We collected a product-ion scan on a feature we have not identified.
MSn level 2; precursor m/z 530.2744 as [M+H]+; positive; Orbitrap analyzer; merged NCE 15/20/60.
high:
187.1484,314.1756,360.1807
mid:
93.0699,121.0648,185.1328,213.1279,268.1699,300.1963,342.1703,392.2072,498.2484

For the [M+H]+ case the neutral comes to 530.2744 - 1.0073 = 529.2671 Da.
5 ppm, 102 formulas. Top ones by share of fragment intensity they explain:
C27H41F2NO5S -0.4 ppm, 100%
C29H39NO8 -0.8 ppm, 100%
C25H35F4N5O3 -0.9 ppm, 93%
C23H40N5O7P +1.1 ppm, 93%
C24H36N9O3P -1.4 ppm, 91%
Tied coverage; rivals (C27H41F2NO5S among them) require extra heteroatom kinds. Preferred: C29H39NO8, -0.8 ppm, RDBE 11.
How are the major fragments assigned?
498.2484 C28H36NO7+, loss of methanol (CH4O)
360.1807 C20H26NO5+, loss of C9H14O3
342.1703 C20H24NO4+, loss of C9H16O4
314.1756 C19H24NO3+, loss of C10H16O5
187.1484 C14H19+, loss of C15H21NO8
Suggested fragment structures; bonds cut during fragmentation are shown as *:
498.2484 *C1C2=C(C(=O)N(C(CCC(=O)O)C(=O)O)C2)C2(C)CCCC(C)(C)C2C1OC(=O)C=CC=CC=CC
360.1807 *C1C2=C(C(=O)N(C(CCC(=O)O)C(=O)O)C2)C2(C)CCCC(C)(C)C2C1*
Classification: Carboxylic acids and derivatives / Amino acids, peptides, and analogues
In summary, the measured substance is O=C(O)CCC(C(=O)O)N1CC2=C(C1=O)C1(C)CCCC(C)(C)C1C(OC(=O)C=CC=CC=CC)C2OC, of composition C29H39NO8.
